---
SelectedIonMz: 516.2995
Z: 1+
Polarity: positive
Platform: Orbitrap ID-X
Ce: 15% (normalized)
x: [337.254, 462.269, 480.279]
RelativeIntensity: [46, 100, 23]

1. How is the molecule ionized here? [M+H]+
2. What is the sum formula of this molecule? C26H45NO7S
3. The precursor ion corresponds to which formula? C26H46NO7S+
4. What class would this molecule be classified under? Lipids and lipid-like molecules / Steroids and steroid derivatives
5. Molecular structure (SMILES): CC(CCC(=O)NCCS(=O)(=O)O)C1CCC2C3C(O)CC4CC(O)CCC4(C)C3CC(O)C12C
6. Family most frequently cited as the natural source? Hominidae
